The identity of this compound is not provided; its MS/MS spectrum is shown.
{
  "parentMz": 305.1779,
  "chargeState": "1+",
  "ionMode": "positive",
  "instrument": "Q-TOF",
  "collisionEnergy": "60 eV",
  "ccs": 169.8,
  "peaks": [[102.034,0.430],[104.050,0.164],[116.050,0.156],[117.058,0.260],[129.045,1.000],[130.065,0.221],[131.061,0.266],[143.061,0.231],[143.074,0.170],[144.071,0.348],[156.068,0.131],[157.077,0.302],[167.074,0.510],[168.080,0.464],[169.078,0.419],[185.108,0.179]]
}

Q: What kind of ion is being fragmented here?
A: [M+H]+
Q: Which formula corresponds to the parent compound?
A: C16H21FN4O
Q: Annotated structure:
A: N#Cc1ccccc1N1CCCC(NC(=O)NCCCF)C1
